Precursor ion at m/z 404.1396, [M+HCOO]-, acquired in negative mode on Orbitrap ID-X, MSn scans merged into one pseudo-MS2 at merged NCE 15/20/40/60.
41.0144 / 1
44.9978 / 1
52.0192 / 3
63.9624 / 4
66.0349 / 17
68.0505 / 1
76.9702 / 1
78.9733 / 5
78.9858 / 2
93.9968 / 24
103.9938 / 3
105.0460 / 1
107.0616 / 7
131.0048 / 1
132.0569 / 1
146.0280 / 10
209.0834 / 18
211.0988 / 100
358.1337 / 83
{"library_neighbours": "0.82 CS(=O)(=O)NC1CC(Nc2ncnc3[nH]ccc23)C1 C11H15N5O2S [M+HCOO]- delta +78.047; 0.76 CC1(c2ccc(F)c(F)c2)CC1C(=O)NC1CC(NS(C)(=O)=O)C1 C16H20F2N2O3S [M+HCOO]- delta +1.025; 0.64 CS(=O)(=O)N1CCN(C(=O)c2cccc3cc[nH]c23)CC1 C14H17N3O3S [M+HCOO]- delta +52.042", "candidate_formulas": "C17H21N5O2S (-0.6 ppm), C15H15F2N9 (-1.3 ppm), C14H19F2N5O4 (+2.5 ppm), C11H24Cl2FN7O (+2.9 ppm), C9H20ClF2N9O2 (+4.9 ppm); 31 CHNOPSFCl formulas within 5 ppm", "formula": "C17H21N5O2S", "neutral_losses": "CH2O2 (formic acid from the adduct) to 358.1337", "groups": "sulfonamide, pyridine, pyrimidine", "smiles": "c12nc(-c3cccnc3)nc(NC3CC(NS(C)(=O)=O)C3)c1CCC2"}
